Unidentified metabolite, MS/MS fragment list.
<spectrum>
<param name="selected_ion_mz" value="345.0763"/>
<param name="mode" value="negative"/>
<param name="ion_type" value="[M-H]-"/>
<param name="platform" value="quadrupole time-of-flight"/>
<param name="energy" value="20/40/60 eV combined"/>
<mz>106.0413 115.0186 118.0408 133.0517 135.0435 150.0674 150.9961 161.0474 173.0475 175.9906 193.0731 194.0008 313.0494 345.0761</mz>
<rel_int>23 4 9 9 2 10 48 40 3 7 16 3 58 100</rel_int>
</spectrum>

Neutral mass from [M-H]-: 345.0763 + 1.0073 = 346.0836 Da.
With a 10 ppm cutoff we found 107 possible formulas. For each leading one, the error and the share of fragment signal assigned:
C11H12F2N6O5 -0.4 ppm, 100%
C16H15ClN4O3 +0.9 ppm, 100%
C15H15N4O4P +1.4 ppm, 100%
Peak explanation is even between C16H15ClN4O3 and C11H12F2N6O5. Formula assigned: C16H15ClN4O3 (+0.9 ppm, RDBE 11).
Fragment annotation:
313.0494 C15H10ClN4O2-, loss of methanol (CH4O)
193.0731 C8H9N4O2-, loss of C8H5ClO
161.0474 C7H5N4O-, loss of C9H9ClO2
150.9961 C8H4ClO-, loss of C8H10N4O2
106.0413 C5H4N3-, loss of C11H10ClNO3
Pieces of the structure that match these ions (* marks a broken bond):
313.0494 *C1CC(c2ncn[nH]2)N(C(=O)c2cc3cc(Cl)ccc3o2)C1
193.0731 *C(=O)N1CC(OC)CC1c1ncn[nH]1
161.0474 *C(=O)N1CC(*)CC1c1ncn[nH]1
150.9961 *c1cc2cc(Cl)ccc2o1
This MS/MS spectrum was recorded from COC1CC(c2ncn[nH]2)N(C(=O)c2cc3cc(Cl)ccc3o2)C1, which has the formula C16H15ClN4O3.
